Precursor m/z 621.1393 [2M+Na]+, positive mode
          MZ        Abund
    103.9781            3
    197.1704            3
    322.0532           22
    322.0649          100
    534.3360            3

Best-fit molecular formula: C14H18ClNO2S
Annotated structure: Cc1ccc(C(=O)NCC2(O)CCSCC2)cc1Cl
MS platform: Bruker timsTOF Pro 2
Energy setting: 60 eV
Collision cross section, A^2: 239.4
